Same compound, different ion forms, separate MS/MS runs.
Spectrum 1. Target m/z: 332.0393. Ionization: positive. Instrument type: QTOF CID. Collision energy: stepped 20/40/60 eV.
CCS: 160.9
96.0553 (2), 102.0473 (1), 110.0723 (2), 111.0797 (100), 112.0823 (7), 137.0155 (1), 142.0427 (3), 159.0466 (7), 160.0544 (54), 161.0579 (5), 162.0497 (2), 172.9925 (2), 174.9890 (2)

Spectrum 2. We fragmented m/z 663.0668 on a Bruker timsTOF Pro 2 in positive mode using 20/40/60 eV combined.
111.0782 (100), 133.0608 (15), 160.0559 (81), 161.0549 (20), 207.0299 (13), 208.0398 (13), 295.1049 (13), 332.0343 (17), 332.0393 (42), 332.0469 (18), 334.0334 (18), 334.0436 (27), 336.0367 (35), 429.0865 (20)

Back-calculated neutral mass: 331.0320 from 332.0393 as [M+H]+, 331.0298 from 663.0668 as [2M+H]+.
FORMULA: C13H15Cl2N3OS
FRAGMENTS: from the [M+H]+ precursor, 160.0544 C5H10N3OS+, 159.0466 C5H9N3OS+
SMILES: Cc1nnc(CS(=O)C(C)c2ccc(Cl)c(Cl)c2)n1C
NAME: 3-{[1-(3,4-dichlorophenyl)ethanesulfinyl]methyl}-4,5-dimethyl-4H-1,2,4-triazole
